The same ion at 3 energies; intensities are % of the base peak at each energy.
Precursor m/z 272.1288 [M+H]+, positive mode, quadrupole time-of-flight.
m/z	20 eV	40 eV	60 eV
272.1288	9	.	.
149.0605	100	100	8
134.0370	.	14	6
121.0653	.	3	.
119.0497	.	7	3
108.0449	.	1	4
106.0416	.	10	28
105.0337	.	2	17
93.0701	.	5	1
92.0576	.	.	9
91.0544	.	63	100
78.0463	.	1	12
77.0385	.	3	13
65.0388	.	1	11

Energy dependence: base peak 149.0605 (C9H9O2+) at low CE -> 91.0544 (C7H7+) at high CE.
Which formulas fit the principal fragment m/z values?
149.0605 C9H9O2+; 134.0370 C8H6O2+; 106.0416 C7H6O+; 105.0337 C7H5O+; 91.0544 C7H7+; 78.0463 C6H6+; 77.0385 C6H5+; 65.0388 C5H5+
Molecular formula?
C16H17NO3
Annotated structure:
COc1ccc(NC(=O)c2cccc(C)c2OC)cc1
